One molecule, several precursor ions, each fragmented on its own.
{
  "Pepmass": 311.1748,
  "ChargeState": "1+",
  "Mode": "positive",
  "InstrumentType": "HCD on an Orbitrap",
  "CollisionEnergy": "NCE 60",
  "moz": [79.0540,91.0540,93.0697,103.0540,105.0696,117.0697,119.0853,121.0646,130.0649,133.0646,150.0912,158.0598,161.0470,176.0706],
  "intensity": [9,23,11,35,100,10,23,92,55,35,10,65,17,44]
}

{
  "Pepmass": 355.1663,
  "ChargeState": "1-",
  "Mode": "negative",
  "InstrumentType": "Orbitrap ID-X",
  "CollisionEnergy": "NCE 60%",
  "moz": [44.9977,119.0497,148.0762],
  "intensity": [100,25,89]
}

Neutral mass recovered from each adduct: 310.1675 from 311.1748 as [M+H]+, 310.1681 from 355.1663 as [M+HCOO]-.
{"formula": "C19H22N2O2", "fragments": "from the [M+H]+ precursor, 176.0706 C10H10NO2+; 158.0598 C10H8NO+; 130.0649 C9H8N+; 121.0646 C8H9O+; 105.0696 C8H9+", "smiles": "c12ccc(O)cc1CN(C(=O)NCCc1cccc(C)c1)CC2"}
